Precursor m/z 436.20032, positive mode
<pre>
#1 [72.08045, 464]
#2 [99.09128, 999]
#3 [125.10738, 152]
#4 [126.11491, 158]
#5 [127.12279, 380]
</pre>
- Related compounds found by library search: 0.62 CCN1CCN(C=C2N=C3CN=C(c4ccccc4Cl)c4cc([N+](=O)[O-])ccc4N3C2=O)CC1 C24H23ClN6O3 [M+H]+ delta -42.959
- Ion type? [M+H]+
- Give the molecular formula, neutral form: C20H29N5O4S
- In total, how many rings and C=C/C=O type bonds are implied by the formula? 9
- Which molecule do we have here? 1-({2-METHYL-5-[4-(PYRROLIDINE-1-CARBONYL)-1H-PYRAZOL-5-YL]FURAN-3-YL}SULFONYL)-4-PROPYLPIPERAZINE
- Elucidated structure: S(=O)(=O)(c1cc(-c2[nH]ncc2C(=O)N2CCCC2)oc1C)N1CCN(CCC)CC1
- Instrument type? Orbitrap ID-X
- Energy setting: NCE 45%
